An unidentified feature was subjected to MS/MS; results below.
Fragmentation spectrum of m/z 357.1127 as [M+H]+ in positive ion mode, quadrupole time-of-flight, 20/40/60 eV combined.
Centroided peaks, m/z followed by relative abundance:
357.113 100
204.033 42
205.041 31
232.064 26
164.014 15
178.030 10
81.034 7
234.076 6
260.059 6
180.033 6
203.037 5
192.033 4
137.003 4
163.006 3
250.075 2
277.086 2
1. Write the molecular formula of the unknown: C18H17ClN4O2
2. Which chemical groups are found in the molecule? amide, benzene ring, pyrrolidine, furan, pyrimidine, aryl chloride
3. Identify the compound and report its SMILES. O=C(NCc1ccco1)C1CCCN1c1ncnc2cc(Cl)ccc12
4. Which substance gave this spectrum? 1-(7-chloroquinazolin-4-yl)-N-[(furan-2-yl)methyl]pyrrolidine-2-carboxamide
